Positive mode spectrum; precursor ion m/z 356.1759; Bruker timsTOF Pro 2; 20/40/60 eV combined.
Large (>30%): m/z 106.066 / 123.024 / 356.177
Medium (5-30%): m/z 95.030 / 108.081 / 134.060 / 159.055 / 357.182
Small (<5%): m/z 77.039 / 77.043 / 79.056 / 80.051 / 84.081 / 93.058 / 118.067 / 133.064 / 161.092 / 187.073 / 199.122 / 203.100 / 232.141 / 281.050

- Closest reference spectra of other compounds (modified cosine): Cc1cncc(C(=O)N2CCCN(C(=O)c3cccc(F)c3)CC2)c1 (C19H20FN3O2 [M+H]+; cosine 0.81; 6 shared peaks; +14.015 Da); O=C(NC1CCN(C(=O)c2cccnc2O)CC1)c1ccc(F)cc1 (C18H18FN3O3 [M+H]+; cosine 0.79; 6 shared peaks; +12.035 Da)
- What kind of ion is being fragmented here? [M+H]+
- Neutral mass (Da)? 355.1696
- Formula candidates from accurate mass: C10H20F3N9O2 (-1.6 ppm), C20H22FN3O2 (-2.8 ppm), C14H27ClFN3O4 (+3.4 ppm), C13H22FN9S (-4.7 ppm), C14H28Cl2FN5 (-5.5 ppm); 47 CHNOPSFCl formulas within 10 ppm
- Give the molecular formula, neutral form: C20H22FN3O2
- Suggested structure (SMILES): Cc1cncc(C(=O)N2CCCN(C(=O)Cc3cccc(F)c3)CC2)c1
